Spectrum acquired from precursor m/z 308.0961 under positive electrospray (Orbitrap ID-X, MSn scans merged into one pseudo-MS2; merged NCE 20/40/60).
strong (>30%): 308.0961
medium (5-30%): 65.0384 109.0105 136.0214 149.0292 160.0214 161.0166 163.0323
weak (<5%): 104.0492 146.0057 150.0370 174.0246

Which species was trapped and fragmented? [M+H]+
Neutral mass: 307.0892
Elemental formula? C16H13N5S
Can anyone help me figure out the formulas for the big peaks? 136.0214 C7H6NS+
Give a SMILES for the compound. Nc1[nH]nc(Nc2ccccc2)c1-c1nc2ccccc2s1
